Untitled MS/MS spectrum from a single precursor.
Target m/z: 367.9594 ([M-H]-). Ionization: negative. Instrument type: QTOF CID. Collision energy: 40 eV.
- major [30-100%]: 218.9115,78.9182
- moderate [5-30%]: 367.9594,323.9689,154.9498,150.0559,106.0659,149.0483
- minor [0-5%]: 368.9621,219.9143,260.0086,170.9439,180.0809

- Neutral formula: C14H12BrNO4S
- What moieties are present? carboxylic acid; aniline nitrogen; sulfonamide; benzene ring; aryl bromide
- Identify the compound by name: 4-(3-bromobenzenesulfonamido)-3-methylbenzoic acid
- What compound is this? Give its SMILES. c1(NS(=O)(=O)c2cccc(Br)c2)ccc(C(=O)O)cc1C
